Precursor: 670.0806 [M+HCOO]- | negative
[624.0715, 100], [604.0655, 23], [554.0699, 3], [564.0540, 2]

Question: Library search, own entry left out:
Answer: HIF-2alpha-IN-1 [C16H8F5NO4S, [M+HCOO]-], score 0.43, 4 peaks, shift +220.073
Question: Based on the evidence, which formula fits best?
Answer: C26H17ClF9N3O3
Question: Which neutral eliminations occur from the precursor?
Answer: CH2O2 (formic acid from the adduct) to 624.0715
Question: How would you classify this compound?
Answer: Benzenoids > Naphthalenes > Naphthalenecarboxylic acids and derivatives
Question: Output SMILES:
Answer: O=C(CNC(=O)c1ccc(C2=NOC(c3cc(Cl)cc(C(F)(F)F)c3)(C(F)(F)F)C2)c2ccccc12)NCC(F)(F)F
Question: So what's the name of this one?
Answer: Afoxolaner
Question: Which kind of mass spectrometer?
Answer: Orbitrap ID-X
Question: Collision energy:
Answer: NCE 20%
